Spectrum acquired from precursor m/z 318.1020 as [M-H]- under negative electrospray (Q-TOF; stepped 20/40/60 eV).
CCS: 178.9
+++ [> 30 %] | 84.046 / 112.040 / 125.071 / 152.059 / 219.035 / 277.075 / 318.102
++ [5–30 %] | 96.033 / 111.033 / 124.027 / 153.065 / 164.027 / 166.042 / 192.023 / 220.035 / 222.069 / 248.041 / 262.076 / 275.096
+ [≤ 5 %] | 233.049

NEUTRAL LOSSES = C2H3N (acetonitrile) to 277.075
FORMULA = C16H18ClN3O2
SMILES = O=C(Nc1c(C)noc1CC)N1CCc2cc(Cl)ccc2C1
